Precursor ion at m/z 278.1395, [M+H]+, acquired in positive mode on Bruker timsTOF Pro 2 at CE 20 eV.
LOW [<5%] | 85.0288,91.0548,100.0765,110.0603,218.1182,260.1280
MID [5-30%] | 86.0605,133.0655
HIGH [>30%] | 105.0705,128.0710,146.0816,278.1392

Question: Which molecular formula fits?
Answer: C15H19NO4
Question: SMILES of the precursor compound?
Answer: O=C(O)CC1CN(C(=O)CCc2ccccc2)CCO1
